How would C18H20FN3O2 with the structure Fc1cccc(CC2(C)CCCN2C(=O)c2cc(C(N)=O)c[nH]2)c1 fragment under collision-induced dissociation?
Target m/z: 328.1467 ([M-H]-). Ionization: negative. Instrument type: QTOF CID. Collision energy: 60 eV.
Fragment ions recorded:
108.033  1000 C5H4N2O-; 66.035  634 C4H4N-; 109.043  527; 91.031  191; 152.047  51 C6H6N3O2-; 218.093  43 C11H12N3O2-; 136.027  33 C6H4N2O2-; 134.035  32 C6H4N3O-
CCS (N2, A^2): 181.1
